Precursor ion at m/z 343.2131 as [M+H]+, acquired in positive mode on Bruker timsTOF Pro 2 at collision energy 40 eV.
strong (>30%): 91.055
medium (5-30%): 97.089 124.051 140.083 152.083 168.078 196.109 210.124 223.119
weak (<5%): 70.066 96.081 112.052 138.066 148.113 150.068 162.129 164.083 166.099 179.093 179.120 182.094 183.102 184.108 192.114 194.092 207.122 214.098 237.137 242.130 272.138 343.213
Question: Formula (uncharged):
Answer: C19H26N4O2
Question: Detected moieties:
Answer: alcohol; tertiary amine; aniline nitrogen; benzene ring
Question: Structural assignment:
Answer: n1c(OCCO)cncc1N1CCCN(Cc2ccccc2)CC1C
